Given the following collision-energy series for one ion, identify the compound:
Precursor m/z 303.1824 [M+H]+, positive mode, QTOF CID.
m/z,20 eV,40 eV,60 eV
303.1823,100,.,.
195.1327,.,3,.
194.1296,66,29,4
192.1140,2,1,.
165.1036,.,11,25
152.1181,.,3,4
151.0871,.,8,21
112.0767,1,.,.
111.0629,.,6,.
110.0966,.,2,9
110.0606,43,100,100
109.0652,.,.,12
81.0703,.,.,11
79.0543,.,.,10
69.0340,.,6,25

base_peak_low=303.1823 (C16H23N4O2+); base_peak_high=110.0606 (C6H8NO+)
Fragments	194.1296 C10H16N3O+, 165.1036 C9H13N2O+, 151.0871 C8H11N2O+, 110.0606 C6H8NO+, 81.0703 C6H9+, 79.0543 C6H7+
Formula	C16H22N4O2
Smiles	Cc1nnc(C23CCCC2CN(Cc2nc(C)oc2C)C3)o1
